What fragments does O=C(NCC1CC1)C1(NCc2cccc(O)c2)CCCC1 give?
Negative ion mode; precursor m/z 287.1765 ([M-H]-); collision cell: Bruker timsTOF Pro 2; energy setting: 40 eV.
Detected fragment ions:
- high, over 30%: 120.0460 [C7H6NO-]
- mid, 5 to 30%: 93.0338 [C6H5O-] 106.0437 [C7H6O-] 122.0613 [C7H8NO-] 164.1075 [C10H14NO-] 166.1241 [C10H16NO-] 181.1356 [C10H17N2O-]
- low, up to 5%: 107.0527 [C7H7O-] 112.0782 [C6H10NO-] 186.0944 [C12H12NO-] 188.1074 [C12H14NO-]
CCS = 174.0
